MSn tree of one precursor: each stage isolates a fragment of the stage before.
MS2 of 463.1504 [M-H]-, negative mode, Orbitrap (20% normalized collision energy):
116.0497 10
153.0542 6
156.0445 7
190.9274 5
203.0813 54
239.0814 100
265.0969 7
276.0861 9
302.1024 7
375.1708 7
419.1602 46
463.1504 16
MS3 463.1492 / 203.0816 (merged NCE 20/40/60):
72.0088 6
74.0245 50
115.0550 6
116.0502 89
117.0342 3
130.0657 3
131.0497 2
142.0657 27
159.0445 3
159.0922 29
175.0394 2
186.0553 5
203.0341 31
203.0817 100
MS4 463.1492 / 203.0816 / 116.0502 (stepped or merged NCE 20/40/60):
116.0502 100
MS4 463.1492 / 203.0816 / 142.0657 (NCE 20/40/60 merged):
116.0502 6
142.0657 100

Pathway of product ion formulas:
C25H23N2O7-, minus C14H12O5 gives C11H11N2O2-, minus C3H5NO2 gives C8H6N-
C25H23N2O7-, minus C14H12O5 gives C11H11N2O2-, minus CH3NO2 gives C10H8N-
{"formula": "C25H24N2O7", "smiles": "COc1cc(OC)c2c(C)c(CC(=O)NC(Cc3c[nH]c4ccccc34)C(=O)O)c(=O)oc2c1", "name": "EiM07-20344"}
